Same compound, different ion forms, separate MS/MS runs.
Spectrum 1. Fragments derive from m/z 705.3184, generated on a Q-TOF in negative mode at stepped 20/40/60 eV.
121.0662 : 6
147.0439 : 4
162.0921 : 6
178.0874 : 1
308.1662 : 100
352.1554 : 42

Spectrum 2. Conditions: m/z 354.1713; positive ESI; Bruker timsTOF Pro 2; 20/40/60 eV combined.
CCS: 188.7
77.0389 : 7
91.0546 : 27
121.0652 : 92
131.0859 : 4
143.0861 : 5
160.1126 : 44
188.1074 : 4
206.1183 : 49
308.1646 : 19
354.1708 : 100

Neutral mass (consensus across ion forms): 353.1628 from 705.3184 as [2M-H]-, 353.1640 from 354.1713 as [M+H]+
FORMULA	C21H23NO4
FRAGMENTS	from the [2M-H]- precursor, 352.1554 C21H22NO4-, 308.1662 C20H22NO2-, 162.0921 C10H12NO-, 147.0439 C9H7O2-, 121.0662 C8H9O-
SMILES	COc1cccc(CC(=O)N2CCC(C(=O)O)(c3ccccc3)CC2)c1
